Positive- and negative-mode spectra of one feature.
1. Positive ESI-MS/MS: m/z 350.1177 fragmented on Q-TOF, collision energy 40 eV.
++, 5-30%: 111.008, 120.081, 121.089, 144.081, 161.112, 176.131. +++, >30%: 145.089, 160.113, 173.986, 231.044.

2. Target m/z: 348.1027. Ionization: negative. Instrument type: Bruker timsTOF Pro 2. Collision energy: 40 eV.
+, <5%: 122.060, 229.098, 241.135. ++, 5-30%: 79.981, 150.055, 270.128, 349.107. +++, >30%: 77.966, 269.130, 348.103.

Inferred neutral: 349.1104 from 350.1177 as [M+H]+; 349.1100 from 348.1027 as [M-H]-
{"formula": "C16H19N3O4S", "fragments": "from the [M+H]+ precursor, 173.986 C5H4NO4S+, 160.113 C11H14N+, 145.089 C10H11N+, 144.081 C10H10N+, 121.089 C8H11N+", "smiles": "CC1CN(C)c2ccccc2CN1C(=O)c1ccc(S(N)(=O)=O)o1"}
